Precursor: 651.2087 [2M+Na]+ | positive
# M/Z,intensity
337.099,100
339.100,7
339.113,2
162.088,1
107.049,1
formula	C14H19FN2O3S
fragments	337.099 C14H19FN2NaO3S+
smiles	CCNC(=O)C1(NS(=O)(=O)c2ccc(F)cc2)CCCC1
instrument	Bruker timsTOF Pro 2
collision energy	60 eV
ccs	247.2
